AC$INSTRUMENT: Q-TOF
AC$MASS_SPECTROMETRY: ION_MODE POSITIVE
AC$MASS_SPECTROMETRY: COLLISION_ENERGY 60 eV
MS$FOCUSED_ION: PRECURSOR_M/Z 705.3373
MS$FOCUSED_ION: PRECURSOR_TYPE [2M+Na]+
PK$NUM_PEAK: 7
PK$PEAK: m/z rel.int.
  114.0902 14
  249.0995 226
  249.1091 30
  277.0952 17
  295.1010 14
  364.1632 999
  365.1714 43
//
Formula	C19H23N3O3
Smiles	CC(C)C(NC(=O)c1nccc2ccccc12)C(=O)N1CCOCC1
Name	N-[3-methyl-1-(morpholin-4-yl)-1-oxobutan-2-yl]isoquinoline-1-carboxamide
